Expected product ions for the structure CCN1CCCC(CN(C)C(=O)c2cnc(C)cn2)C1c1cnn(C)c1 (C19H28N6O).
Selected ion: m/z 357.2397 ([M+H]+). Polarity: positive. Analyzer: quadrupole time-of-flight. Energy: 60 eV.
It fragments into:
66.0337	8
77.0389	7
79.0540	6
93.0450	100
94.0654	16
95.0606	69
107.0724	7
108.0810	18
119.0607	11
120.0686	15
121.0398	13
135.0923	29
CCS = 187.8
